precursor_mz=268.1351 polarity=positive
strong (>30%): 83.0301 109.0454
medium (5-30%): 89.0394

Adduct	[M+H]+
Candidate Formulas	C9H22ClN5S (-2.3 ppm), C14H18FNO3 (+2.8 ppm), C12H20F3NS (+3.6 ppm), C12H15F2N5 (-6.5 ppm), C17H17NO2 (+7.1 ppm); 16 CHNOPSFCl formulas within 10 ppm
Formula	C14H18FNO3
Fragments	109.0454 C7H6F+
Smiles	O=C(O)CN(Cc1cccc(F)c1)CC1CCCO1
Instrument	Bruker timsTOF Pro 2
Collision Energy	60 eV
Ccs	158.3
